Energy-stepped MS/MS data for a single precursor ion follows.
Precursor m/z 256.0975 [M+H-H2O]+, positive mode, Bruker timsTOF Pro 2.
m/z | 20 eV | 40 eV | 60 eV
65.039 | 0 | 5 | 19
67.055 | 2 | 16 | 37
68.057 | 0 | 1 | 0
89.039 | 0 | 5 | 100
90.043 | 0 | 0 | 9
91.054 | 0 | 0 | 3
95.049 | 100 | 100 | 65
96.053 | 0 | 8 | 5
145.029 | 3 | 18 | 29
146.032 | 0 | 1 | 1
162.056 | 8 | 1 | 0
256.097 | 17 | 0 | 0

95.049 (C6H7O+) dominates at low energy and 89.039 (C7H5+) at high energy.
{"formula": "C15H15NO4", "smiles": "O=C(NC1CCCC1C(=O)O)c1cc2ccccc2o1", "name": "(1R,2S)-2-(1-benzofuran-2-amido)cyclopentane-1-carboxylic acid"}
